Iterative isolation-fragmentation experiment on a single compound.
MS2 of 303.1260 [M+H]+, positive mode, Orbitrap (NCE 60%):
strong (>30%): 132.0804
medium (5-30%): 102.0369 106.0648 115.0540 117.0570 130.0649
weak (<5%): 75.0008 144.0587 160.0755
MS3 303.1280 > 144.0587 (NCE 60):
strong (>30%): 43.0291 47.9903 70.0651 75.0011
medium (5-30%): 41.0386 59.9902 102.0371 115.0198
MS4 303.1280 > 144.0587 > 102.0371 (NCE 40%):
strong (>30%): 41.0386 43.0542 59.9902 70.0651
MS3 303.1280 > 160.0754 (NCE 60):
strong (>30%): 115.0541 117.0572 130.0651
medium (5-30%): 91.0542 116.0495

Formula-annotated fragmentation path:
C15H19N4OS+ -(C10H9NO)-> C5H10N3S+ -(CH2N2)-> C4H8NS+
C15H19N4OS+ -(C5H9N3S)-> C10H10NO+
- Determine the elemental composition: C15H18N4OS
- Structure, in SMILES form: CCCc1nsc(NC2CCc3ccccc3NC2=O)n1
